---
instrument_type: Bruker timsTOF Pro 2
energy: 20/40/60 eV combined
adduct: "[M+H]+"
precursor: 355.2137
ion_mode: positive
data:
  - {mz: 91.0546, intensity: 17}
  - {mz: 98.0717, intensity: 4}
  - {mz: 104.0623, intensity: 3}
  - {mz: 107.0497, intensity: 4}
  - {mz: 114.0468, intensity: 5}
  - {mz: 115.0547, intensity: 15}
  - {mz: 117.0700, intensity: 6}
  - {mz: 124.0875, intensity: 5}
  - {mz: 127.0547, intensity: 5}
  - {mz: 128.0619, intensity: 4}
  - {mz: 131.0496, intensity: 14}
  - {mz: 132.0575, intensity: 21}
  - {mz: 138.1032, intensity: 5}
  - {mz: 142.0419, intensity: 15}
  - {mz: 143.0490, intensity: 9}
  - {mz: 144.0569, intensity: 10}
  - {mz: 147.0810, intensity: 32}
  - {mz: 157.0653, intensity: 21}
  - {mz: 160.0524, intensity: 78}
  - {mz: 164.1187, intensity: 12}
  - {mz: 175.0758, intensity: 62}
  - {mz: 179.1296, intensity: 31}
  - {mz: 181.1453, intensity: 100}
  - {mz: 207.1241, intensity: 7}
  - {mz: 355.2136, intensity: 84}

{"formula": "C20H26N4O2", "smiles": "CCc1nc(C2CCN(C(=O)C3CC3c3ccc(OC)cc3)CC2)n[nH]1"}
